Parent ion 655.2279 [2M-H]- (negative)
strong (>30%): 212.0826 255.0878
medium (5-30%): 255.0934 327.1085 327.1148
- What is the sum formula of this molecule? C16H16N4O4
- Elucidated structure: Cc1nccc(C(=O)Nc2ccc(C(=O)NCCC(=O)O)cc2)n1
- Instrument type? Bruker timsTOF Pro 2
- Energy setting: 60 eV
- CCS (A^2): 249.7
